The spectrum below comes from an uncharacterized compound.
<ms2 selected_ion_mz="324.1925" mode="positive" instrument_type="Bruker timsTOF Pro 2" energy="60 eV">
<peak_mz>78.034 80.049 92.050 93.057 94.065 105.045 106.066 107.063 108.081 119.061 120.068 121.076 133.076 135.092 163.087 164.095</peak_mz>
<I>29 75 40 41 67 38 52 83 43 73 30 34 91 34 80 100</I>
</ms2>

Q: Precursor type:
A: [M+H]+
Q: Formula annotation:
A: C16H25N3O4
Q: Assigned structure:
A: COCCC(COC)NC(=O)c1cncc(N2CCOCC2)c1
